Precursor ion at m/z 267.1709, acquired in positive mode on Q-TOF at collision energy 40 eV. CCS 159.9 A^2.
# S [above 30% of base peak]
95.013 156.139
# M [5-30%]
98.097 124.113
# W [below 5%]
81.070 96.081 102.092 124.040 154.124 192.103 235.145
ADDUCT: [M+H]+
FORMULA: C14H22N2O3
GROUPS: amide, methoxy, tertiary amine, piperidine, furan
SMILES: COCCN1CCC(CNC(=O)c2ccoc2)CC1
